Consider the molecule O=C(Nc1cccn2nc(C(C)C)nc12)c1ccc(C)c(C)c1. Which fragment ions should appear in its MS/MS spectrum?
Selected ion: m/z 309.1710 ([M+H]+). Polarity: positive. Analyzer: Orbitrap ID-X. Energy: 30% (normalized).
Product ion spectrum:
major, above 30% of base peak: 291.160 133.064. moderate, 5-30%: 309.171 200.118.
